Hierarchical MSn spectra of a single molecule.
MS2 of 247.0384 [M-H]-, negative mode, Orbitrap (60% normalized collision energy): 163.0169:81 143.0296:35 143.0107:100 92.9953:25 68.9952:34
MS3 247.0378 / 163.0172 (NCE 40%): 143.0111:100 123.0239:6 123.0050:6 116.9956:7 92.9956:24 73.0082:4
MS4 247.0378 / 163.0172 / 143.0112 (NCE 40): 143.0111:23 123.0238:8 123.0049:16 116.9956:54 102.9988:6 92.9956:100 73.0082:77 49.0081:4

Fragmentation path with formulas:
C11H7F4O2-, minus C4H4O2 gives C7H3F4-, minus FH gives C7H2F3-
{"formula": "C11H8F4O2", "smiles": "c1c(F)cc(C2(C(=O)O)CC2)cc1C(F)(F)F"}
